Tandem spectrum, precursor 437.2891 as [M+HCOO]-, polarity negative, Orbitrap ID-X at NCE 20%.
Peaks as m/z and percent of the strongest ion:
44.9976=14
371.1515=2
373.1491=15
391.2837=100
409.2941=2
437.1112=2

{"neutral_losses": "CH2O2 (formic acid from the adduct) to 391.2837", "formula": "C24H40O4", "rdbe": "5", "np_class": "Terpenoids > Steroids > Cholane steroids", "groups": "carboxylic acid, alcohol, steroid-type tetracycle", "smiles": "CC(CCC(=O)O)C1CCC2C3C(O)CC4CC(O)CCC4(C)C3CCC12C"}
